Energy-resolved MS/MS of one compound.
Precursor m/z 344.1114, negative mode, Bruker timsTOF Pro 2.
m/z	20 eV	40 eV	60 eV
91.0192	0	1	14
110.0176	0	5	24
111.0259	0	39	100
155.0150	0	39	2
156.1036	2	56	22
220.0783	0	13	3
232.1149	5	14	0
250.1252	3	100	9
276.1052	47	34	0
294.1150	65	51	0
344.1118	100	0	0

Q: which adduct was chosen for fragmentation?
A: [M-H]-
Q: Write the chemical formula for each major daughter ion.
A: 294.1150 C15H17FNO4-; 250.1252 C14H17FNO2-; 232.1149 C14H15FNO-; 220.0783 C12H11FNO2-; 156.1036 C8H14NO2-; 110.0176 C6H3FO-; 91.0192 C6H3O-
Q: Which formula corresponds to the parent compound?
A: C16H18F3NO4
Q: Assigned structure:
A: O=C(O)CCC1CCCN(C(=O)c2ccc(F)cc2OC(F)F)C1
